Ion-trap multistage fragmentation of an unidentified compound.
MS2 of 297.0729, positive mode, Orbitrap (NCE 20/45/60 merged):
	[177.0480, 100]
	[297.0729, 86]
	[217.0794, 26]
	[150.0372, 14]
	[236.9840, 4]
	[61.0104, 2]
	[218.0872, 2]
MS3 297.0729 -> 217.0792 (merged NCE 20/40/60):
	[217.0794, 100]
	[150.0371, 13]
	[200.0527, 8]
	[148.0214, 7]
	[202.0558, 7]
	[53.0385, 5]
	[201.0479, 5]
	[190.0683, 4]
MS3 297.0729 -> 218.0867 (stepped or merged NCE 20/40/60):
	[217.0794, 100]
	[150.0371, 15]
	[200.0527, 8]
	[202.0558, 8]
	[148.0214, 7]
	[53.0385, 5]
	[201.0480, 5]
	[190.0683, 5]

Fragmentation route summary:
C13H17N2O2S2+ -(CH4O2S)-> C12H13N2S+
C13H17N2O2S2+ -(CH3O2S)-> C12H14N2S+
{"adduct": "[M+H]+", "formula": "C13H16N2O2S2", "smiles": "c1cc(C)c2sc(N3CCC(S(C)(=O)=O)C3)nc2c1"}
